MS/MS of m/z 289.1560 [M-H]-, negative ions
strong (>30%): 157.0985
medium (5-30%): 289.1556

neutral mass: 290.1630
candidate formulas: C16H22N2O3 (+0.8 ppm), C14H24F2N2S (+1.6 ppm), C11H23ClN6O (+3.8 ppm), C10H23N6O2P (+4.4 ppm), C11H22F4N2O2 (+5.3 ppm); 14 CHNOPSFCl formulas within 10 ppm
formula: C16H22N2O3
groups: carboxylic acid; amide; tertiary amine; benzene ring; piperazine
smiles: Cc1ccc(CC(=O)N2CCN(C(C)C(=O)O)CC2)cc1
instrument: Bruker timsTOF Pro 2
collision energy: 20 eV
ccs: 182.7
